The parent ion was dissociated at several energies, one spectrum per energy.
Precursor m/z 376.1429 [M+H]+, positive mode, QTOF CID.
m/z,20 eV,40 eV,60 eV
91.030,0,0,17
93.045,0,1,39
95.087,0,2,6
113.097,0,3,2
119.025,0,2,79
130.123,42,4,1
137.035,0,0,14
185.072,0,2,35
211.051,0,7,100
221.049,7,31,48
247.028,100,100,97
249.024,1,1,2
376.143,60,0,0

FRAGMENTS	247.028 C12H8ClN2O2+; 221.049 C11H10ClN2O+; 137.035 C6H5N2O2+; 130.123 C7H16NO+; 93.045 C5H5N2+; 91.030 C5H3N2+
FORMULA	C19H22ClN3O3
SMILES	CCC1(CO)CCCN1C(=O)Nc1ccnc(Oc2ccccc2Cl)c1
